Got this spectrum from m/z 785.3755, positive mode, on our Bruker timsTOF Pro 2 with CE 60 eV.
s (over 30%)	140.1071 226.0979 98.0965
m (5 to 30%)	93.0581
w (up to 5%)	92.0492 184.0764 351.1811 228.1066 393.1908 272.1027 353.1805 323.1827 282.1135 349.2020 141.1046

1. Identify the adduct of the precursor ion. [2M+H]+
2. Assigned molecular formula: C22H24N4O3
3. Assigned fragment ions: 226.0979 C13H12N3O+, 140.1071 C8H14NO+, 98.0965 C6H12N+, 93.0581 C6H7N+, 92.0492 C6H6N+
4. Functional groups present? amide; benzene ring; pyridine
5. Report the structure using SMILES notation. CC(=O)NC(c1nc(-c2ccc(OCc3cccnc3)cc2)no1)C1CCCC1
